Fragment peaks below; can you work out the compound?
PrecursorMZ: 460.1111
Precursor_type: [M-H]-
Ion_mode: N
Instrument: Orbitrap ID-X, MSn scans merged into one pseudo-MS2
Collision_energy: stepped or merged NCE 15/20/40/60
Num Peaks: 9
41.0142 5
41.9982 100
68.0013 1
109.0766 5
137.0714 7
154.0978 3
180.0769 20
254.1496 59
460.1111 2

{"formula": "C19H25ClFN3O5S", "smiles": "CCC(C)C(NC(=O)OC(C)(C)C)c1nnc(S(=O)(=O)Cc2c(F)cccc2Cl)o1"}
